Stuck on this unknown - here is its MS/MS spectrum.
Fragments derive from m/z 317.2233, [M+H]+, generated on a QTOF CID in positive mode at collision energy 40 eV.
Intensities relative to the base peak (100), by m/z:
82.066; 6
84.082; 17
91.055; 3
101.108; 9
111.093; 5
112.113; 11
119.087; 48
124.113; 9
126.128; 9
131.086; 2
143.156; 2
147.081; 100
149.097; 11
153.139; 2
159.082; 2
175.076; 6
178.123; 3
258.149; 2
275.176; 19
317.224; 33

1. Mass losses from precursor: C3H6 (propene) to 275.176
2. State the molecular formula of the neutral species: C19H28N2O2
3. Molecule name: 5,6-dimethyl-N-{[1-(propan-2-yl)pyrrolidin-3-yl]methyl}-2,3-dihydro-1-benzofuran-2-carboxamide
4. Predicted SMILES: C1(C(=O)NCC2CCN(C(C)C)C2)Cc2cc(C)c(C)cc2O1
